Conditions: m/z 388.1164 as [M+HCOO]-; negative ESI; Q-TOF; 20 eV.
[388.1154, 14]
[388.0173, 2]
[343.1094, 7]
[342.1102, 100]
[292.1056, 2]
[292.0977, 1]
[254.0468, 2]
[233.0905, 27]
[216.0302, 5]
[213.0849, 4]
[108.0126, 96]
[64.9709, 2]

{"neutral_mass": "343.1177", "candidate_formulas": "C12H20F3N3O3S (+1.3 ppm), C15H14FN7O2 (-3.2 ppm), C13H21F3NO4P (+6.3 ppm), C14H18F5NO3 (-7.2 ppm), C10H22FN5O3S2 (+9.9 ppm); 67 CHNOPSFCl formulas within 10 ppm", "formula": "C12H20F3N3O3S", "fragments": "342.1102 C12H19F3N3O3S-, 233.0905 C10H12F3N2O-, 213.0849 C10H11F2N2O-, 108.0126 C2H6NO2S-", "smiles": "C(=O)(NC1CCC1)N1CC(C(F)(F)F)C(S(=O)(=O)N(C)C)C1"}
